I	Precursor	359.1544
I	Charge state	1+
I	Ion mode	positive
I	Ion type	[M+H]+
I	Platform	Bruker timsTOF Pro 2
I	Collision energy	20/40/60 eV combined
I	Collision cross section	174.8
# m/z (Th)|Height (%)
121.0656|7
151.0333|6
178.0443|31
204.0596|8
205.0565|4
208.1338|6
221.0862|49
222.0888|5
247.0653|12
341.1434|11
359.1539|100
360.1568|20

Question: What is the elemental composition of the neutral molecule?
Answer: C18H22N4O2S
Question: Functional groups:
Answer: amide; aniline nitrogen; piperazine; thiophene; pyrimidine
Question: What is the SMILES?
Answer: O=C(CC1CC2CCC1O2)N1CCN(c2ncnc3sccc23)CC1
